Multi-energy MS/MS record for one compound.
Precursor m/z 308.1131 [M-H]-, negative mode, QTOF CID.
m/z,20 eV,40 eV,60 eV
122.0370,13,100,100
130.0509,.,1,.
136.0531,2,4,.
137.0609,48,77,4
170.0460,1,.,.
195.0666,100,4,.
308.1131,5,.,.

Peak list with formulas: 137.0609 C8H9O2-; 122.0370 C7H6O2-
MolecularFormula: C15H19NO6
Resolved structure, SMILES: COc1cc(C)ccc1OCC(=O)N1CCOCC1C(=O)O
